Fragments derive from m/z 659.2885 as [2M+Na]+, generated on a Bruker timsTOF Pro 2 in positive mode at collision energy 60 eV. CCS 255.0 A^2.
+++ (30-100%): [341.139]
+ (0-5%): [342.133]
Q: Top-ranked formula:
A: C16H19FN4O2
Q: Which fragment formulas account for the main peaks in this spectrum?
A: 341.139 C16H19FN4NaO2+
